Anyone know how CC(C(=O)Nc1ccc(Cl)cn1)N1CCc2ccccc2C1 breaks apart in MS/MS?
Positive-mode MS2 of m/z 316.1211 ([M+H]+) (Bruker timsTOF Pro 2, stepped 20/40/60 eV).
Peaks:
major at m/z 160.1126 [C11H14N+].
moderate at m/z 115.0545 [C9H7+]	117.0703 [C9H9+]	183.0321 [C8H8ClN2O+]	316.1219 [C17H19ClN3O+].
minor at m/z 91.0547 [C7H7+]	105.0702 [C8H9+]	130.0656 [C9H8N+].
CCS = 174.4
